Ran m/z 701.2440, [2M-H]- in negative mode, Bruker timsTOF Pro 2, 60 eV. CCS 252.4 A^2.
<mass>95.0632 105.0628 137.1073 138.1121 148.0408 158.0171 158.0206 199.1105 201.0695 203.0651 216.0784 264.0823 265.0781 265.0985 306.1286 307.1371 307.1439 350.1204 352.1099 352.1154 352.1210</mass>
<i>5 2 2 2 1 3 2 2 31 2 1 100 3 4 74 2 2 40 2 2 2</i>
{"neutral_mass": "351.1253", "formula": "C16H21N3O4S", "name": "5-[3,5-dimethyl-1-(propan-2-yl)-1H-pyrazole-4-sulfonamido]-2-methylbenzoic acid", "smiles": "Cc1ccc(NS(=O)(=O)c2c(C)nn(C(C)C)c2C)cc1C(=O)O"}
